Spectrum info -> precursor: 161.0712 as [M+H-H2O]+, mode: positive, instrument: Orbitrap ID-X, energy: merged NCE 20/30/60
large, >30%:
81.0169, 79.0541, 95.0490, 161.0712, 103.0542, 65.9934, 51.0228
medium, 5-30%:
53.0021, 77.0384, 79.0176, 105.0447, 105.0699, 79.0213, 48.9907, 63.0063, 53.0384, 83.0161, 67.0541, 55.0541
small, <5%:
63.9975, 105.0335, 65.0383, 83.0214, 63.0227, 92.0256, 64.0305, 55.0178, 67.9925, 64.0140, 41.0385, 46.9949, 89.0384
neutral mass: 178.0742
precursor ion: C9H9N2O+
fragments: 105.0447 C6H5N2+; 67.0541 C5H7+; 65.0383 C5H5+; 55.0541 C4H7+; 53.0384 C4H5+; 51.0228 C4H3+
formula: C9H10N2O2
rdbe: 6
groups: carboxylic acid, pyrazole
smiles: O=C(O)c1cc2n(n1)CC1(CC1)C2
